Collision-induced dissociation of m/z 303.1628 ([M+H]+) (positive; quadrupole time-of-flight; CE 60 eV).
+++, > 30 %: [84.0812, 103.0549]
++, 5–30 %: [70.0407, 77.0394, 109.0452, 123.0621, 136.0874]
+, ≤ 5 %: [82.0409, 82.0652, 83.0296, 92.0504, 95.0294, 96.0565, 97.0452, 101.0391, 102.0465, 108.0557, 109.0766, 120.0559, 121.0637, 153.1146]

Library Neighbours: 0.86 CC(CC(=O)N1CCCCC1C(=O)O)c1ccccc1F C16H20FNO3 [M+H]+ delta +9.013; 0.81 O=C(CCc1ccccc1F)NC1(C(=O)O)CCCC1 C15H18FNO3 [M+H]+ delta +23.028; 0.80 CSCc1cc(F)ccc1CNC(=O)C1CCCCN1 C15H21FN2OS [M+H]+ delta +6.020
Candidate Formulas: C16H19FN4O (+4.1 ppm), C17H28Cl2 (-4.2 ppm), C11H25F2N2O3P (-5.2 ppm), C13H23FN4OS (-7.1 ppm), C9H16F2N10 (+9.2 ppm); 22 CHNOPSFCl formulas within 10 ppm
Formula: C16H19FN4O
Precursor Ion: C16H20FN4O+
Diagnostic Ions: 109.0452 = fluorobenzyl, 84.0812 = tetrahydropyridinium (piperidine type)
Smiles: O=C(CCc1cccc(F)c1)N1CCCCC1c1nc[nH]n1
